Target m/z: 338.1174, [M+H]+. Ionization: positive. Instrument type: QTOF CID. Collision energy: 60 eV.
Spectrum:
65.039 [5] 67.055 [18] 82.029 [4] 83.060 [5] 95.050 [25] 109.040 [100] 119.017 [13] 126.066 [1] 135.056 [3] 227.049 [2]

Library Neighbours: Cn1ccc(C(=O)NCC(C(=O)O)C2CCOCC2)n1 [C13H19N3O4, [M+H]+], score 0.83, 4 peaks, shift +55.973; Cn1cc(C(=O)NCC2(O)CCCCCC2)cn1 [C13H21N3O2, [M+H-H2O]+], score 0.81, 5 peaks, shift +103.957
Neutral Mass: 337.1096
Formula: C15H19N3O4S
Fragments: 119.017 C4H7O2S+, 109.040 C5H5N2O+, 95.050 C6H7O+, 67.055 C5H7+, 65.039 C5H5+
Smiles: Cc1c(C(=O)NCCc2ccco2)cnn1C1CCS(=O)(=O)C1
